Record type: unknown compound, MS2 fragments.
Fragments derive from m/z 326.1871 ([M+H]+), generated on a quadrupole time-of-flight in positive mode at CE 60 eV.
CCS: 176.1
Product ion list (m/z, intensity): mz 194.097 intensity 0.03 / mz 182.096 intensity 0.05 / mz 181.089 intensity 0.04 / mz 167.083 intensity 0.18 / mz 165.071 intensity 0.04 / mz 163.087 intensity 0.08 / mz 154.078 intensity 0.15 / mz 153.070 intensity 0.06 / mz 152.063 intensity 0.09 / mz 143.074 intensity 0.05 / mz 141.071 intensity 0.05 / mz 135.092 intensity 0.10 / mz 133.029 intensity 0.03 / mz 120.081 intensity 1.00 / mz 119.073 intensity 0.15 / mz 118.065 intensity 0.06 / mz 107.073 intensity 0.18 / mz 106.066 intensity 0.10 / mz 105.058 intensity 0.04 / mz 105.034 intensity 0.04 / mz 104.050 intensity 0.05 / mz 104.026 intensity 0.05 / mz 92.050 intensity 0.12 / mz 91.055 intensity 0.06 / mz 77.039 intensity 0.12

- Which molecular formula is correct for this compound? C19H23N3O2
- Predicted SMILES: CCCNC(=O)c1cccc(C(=O)NCCc2ccc(C)nc2)c1
- Chemical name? N1-[2-(6-methylpyridin-3-yl)ethyl]-N3-propylbenzene-1,3-dicarboxamide
